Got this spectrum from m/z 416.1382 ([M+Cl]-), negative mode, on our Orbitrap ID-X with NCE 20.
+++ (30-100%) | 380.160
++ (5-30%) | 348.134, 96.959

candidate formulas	C21H23N3O4 (-0.2 ppm), C12H25FN7O4P (-0.4 ppm), C9H23F4N9OS (+1.5 ppm), C17H27F3NO3P (+1.9 ppm); 42 CHNOPSFCl formulas within 5 ppm
formula	C21H23N3O4
smiles	COC(=O)C(Cc1ccccc1)NC(=O)c1cc(C(C)C)nc2onc(C)c12
name	EiM08-20111
